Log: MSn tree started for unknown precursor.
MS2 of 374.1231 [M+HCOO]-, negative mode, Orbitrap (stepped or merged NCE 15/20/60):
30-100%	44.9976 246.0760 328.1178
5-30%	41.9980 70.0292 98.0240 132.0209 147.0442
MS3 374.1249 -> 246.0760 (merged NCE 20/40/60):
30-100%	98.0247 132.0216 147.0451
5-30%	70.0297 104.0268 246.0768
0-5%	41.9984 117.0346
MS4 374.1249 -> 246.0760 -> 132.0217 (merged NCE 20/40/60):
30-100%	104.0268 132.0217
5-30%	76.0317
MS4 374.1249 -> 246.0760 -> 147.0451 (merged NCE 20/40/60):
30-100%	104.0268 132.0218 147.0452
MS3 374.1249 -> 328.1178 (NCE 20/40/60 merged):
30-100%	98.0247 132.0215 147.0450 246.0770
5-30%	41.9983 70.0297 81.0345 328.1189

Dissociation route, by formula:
C19H20NO7- -(C6H8O3)-> C13H12NO4- -(C5H8NO2)-> C8H4O2-
C19H20NO7- -(C6H8O3)-> C13H12NO4- -(C4H5NO2)-> C9H7O2-
C19H20NO7- -(CH2O2)-> C18H18NO5-
Question: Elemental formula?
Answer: C18H19NO5
Question: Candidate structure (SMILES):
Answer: COc1cccc2cc(C(=O)NCC(C)(O)Cc3ccco3)oc12
